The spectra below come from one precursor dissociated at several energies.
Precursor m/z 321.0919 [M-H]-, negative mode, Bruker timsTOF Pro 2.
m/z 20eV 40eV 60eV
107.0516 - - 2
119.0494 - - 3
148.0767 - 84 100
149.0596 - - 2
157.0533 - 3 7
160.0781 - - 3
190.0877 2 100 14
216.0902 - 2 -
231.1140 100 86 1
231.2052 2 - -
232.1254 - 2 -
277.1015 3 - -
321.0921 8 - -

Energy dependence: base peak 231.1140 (C13H15N2O2-) at low CE -> 148.0767 (C9H10NO-) at high CE.
MS2 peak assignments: 231.1140 C13H15N2O2-, 190.0877 C11H12NO2-, 148.0767 C9H10NO-
Top-ranked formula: C15H18N2O4S
Deduced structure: N(Cc1ccc(C(=O)NC2(C(=O)O)CCSC2)cc1)C(C)=O
What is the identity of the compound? 3-[4-(acetamidomethyl)benzamido]thiolane-3-carboxylic acid
